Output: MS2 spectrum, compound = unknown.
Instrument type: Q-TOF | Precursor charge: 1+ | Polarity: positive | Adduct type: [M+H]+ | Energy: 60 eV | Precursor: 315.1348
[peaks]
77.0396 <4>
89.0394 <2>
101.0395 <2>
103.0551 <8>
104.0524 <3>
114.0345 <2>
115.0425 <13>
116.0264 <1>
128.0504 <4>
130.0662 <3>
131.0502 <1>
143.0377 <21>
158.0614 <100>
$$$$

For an [M+H]+ ion, the uncharged species has mass 315.1348 - 1.0073 = 314.1275 Da.
The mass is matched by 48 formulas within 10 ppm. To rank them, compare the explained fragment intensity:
C10H18N8O2S +0.6 ppm, 98%
C17H18N2O4 +2.8 ppm, 98%
C15H15FN6O -5.1 ppm, 98%
C11H19N6O3P +6.0 ppm, 98%
C10H15FN8O3 +7.7 ppm, 98%
Equal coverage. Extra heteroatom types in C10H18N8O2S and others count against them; C17H18N2O4 stands (+2.8 ppm, RDBE 10).
Reading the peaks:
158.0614 C10H8NO+, loss of C7H11NO3
143.0377 C9H5NO+, loss of C8H14NO3
128.0504 C9H6N+, loss of C8H13NO4
115.0425 C8H5N+, loss of C9H14NO4
77.0396 C6H5+, loss of C11H14N2O4; phenyl
Each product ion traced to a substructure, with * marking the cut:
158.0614 *c1ccc2cc(OC)ccc2n1
143.0377 *Oc1ccc2nc(*)ccc2c1
128.0504 *c1ccc2nc(*)ccc2c1
Hence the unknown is COc1ccc2nc(C(=O)N3CCCC(C(=O)O)C3)ccc2c1, corresponding to C17H18N2O4.
